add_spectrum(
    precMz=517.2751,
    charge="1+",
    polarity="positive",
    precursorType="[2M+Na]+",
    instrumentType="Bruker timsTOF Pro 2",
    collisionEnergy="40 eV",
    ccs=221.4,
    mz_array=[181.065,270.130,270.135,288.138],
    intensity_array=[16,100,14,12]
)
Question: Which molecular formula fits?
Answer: C12H17N5O
Question: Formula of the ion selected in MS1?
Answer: C24H34N10NaO2+
